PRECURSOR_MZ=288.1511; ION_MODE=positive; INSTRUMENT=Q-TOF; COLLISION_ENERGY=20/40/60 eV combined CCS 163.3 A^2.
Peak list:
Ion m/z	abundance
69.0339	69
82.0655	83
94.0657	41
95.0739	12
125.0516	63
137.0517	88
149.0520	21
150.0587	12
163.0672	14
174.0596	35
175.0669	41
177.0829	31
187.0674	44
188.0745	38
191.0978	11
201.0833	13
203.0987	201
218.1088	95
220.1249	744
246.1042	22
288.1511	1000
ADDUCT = [M+H]+
NEUTRAL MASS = 287.1434
FRAGMENTS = 220.1249 C12H15FN3+; 218.1088 C12H13FN3+; 203.0987 C12H12FN2+; 187.0674 C11H8FN2+; 175.0669 C10H8FN2+; 137.0517 C7H6FN2+; 82.0655 C5H8N+; 69.0339 C4H5O+
FORMULA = C16H18FN3O
NAME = 2-(1-cyclopropanecarbonylpiperidin-4-yl)-4-fluoro-1H-1,3-benzodiazole
SMILES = O=C(C1CC1)N1CCC(c2nc3c(F)cccc3[nH]2)CC1
